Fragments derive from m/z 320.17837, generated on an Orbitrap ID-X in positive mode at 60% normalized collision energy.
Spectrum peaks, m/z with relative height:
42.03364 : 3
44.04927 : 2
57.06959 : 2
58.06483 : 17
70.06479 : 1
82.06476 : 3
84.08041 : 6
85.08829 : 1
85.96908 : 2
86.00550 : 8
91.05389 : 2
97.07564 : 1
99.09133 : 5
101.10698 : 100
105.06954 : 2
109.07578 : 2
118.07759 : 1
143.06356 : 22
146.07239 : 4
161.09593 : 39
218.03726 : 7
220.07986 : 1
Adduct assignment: [M+H]+. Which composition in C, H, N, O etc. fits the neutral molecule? C17H25N3OS. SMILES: C1CN(C)CCN1C(=S)NC(=O)c1ccc(C(C)(C)C)cc1.
